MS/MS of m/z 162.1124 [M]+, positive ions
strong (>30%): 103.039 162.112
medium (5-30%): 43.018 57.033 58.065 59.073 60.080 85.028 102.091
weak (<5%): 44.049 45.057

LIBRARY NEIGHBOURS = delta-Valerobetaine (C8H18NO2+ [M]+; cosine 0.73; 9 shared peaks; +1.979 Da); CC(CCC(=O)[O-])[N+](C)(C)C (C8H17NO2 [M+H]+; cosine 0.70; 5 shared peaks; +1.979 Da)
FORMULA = C7H16NO3+
PRECURSOR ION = C7H16NO3+
FRAGMENTS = 103.039 C4H7O3+, 102.091 C5H12NO+, 60.080 C3H10N+, 58.065 C3H8N+, 43.018 C2H3O+
NEUTRAL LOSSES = C3H9N (trimethylamine) to 103.039; C2H4O2 (acetic acid) to 102.091
NAME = L-carnitine
SMILES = C[N+](C)(C)CC(O)CC(=O)O
REPORTED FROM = Homo sapiens, Caenorhabditis elegans
INSTRUMENT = Orbitrap ID-X, MSn scans merged into one pseudo-MS2
COLLISION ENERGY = NCE 20/30/40/60 merged
